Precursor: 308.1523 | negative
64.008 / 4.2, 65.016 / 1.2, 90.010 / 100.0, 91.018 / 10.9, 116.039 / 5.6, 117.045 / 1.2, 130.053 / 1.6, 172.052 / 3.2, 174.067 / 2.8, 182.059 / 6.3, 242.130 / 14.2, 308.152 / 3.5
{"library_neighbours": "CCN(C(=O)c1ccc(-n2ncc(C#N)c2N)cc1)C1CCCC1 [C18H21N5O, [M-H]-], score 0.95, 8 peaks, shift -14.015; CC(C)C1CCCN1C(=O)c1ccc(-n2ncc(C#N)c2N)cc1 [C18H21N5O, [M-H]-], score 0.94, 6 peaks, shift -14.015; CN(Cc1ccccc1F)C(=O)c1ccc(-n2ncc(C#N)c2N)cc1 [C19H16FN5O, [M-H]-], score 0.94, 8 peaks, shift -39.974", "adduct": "[M-H]-", "neutral_mass": "309.1590", "candidate_formulas": "C17H19N5O (+2.0 ppm), C13H27NO5S (-4.6 ppm), C12H25FN3O3P (-7.1 ppm), C13H25ClFN3O2 (-7.6 ppm); 22 CHNOPSFCl formulas within 10 ppm", "formula": "C17H19N5O", "precursor_ion": "C17H18N5O-", "fragments": "91.018 C6H3O-; 90.010 C4N3-; 64.008 C3N2-", "smiles": "CC(C1CC1)N(C)C(=O)c1ccc(-n2ncc(C#N)c2N)cc1", "instrument": "Bruker timsTOF Pro 2", "collision_energy": "40 eV", "ccs": "181.2"}
